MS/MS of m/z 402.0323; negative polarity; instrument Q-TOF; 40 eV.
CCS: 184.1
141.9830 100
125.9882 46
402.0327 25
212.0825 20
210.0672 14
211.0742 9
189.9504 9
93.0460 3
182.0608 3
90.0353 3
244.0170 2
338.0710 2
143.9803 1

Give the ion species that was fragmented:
[M-H]-
Monoisotopic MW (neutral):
403.0394
Formula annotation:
C18H14ClN3O4S
Precursor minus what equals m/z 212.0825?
C6H3ClO3S
Q: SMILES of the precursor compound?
O=C(Nc1ccncc1)c1cccc(NS(=O)(=O)c2cccc(Cl)c2O)c1
